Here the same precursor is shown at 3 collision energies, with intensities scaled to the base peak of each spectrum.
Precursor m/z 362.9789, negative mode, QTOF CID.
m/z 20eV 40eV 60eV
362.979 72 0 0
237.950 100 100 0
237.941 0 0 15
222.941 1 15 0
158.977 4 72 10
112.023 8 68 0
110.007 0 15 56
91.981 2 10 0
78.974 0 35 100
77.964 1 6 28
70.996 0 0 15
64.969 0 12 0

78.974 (HNO2S-) becomes the base peak at high energy, while 237.950 (C7H6Cl2NO2S-) holds that role at low energy.
1. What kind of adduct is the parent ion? [M-H]-
2. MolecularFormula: C13H14Cl2N2O2S2
3. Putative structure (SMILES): Cc1cnc(CCNS(=O)(=O)Cc2cc(Cl)cc(Cl)c2)s1
4. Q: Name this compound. 1-(3,5-dichlorophenyl)-N-[2-(5-methyl-1,3-thiazol-2-yl)ethyl]methanesulfonamide
